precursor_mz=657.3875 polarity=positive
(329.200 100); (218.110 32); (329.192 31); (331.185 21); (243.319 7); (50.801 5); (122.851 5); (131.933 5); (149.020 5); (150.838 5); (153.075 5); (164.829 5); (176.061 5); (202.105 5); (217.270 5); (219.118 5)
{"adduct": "[2M+H]+", "neutral_mass": "328.1899", "formula": "C18H24N4O2", "smiles": "Cc1cc(C(=O)NCc2cncn2C)ccc1NC(=O)CC(C)C", "instrument": "Bruker timsTOF Pro 2", "collision_energy": "20/40/60 eV combined", "ccs": "290.6"}
